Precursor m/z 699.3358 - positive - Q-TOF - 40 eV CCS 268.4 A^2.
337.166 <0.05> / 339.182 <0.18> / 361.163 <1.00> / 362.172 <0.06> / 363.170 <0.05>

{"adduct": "[2M+Na]+", "neutral_mass": "338.1743", "formula": "C19H22N4O2", "fragments": "361.163 C19H22N4NaO2+; 337.166 C19H21N4O2+"}
